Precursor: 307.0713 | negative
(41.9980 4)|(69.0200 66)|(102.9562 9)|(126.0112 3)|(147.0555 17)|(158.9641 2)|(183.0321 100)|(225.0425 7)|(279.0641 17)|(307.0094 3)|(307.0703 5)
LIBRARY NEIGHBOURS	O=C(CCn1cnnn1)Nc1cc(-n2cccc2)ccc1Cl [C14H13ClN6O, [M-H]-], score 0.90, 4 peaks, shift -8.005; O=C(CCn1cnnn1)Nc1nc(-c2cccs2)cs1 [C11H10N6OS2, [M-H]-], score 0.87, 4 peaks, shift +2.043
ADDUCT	[M-H]-
FORMULA	C12H13ClN6O2
FRAGMENTS	225.0425 C11H5N4O2-; 69.0200 CHN4-; 41.9980 CNO-
DIAGNOSTIC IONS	41.9980 = cyanate
SMILES	C(Cn1cnnn1)C(=O)Nc1ccc(Cl)c(C(=O)NC)c1
INSTRUMENT	Orbitrap ID-X
COLLISION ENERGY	merged NCE 20/30/60
